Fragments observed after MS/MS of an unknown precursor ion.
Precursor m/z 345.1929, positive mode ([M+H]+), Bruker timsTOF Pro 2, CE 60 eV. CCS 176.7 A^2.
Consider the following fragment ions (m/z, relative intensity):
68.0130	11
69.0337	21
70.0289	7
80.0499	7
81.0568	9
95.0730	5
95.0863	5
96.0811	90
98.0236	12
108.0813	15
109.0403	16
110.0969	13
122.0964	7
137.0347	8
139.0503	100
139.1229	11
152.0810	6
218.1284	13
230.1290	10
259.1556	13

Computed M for [M+H]+: 345.1929 - 1.0073 = 344.1856
Mass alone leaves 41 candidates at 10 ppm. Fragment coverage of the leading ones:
C18H24N4O3 +2.3 ppm, 100%
C16H29N2O4P -2.5 ppm, 100%
C12H25N8O2P +5.3 ppm, 100%
Coverage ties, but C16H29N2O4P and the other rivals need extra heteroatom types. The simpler C18H24N4O3 is right (+2.3 ppm; RDBE 9).
Subformula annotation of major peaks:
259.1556 C14H19N4O+, loss of C4H6O2
139.0503 C6H7N2O2+, loss of C12H18N2O
110.0969 C7H12N+, loss of C11H13N3O3
109.0403 C5H5N2O+, loss of C13H20N2O2
108.0813 C7H10N+, loss of C11H15N3O3
96.0811 C6H10N+, loss of C12H15N3O3
69.0337 C4H5O+, loss of C14H20N4O2
Putative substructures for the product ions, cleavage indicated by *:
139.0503 *C(=O)c1cc(=O)[nH]c(C)n1
109.0403 *c1cc(=O)[nH]c(C)n1
69.0337 *C(=O)C1CC1
Identified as Cc1nc(C(=O)N2CC3(C)CN(C(=O)C4CC4)CC3(C)C2)cc(=O)[nH]1 (molecular formula C18H24N4O3).
